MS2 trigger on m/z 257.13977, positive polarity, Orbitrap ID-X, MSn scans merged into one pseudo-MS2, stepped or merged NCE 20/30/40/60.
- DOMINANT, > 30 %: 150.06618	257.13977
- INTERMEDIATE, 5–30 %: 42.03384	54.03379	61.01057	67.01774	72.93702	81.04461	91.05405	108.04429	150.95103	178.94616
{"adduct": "[M+H]+", "neutral_mass": "256.1324", "formula": "C14H16N4O", "fragments": "150.06618 C7H8N3O+, 91.05405 C7H7+, 42.03384 C2H4N+", "rdbe": "9", "smiles": "Cc1nc(N)nc(C)c1C(=O)NCc1ccccc1"}
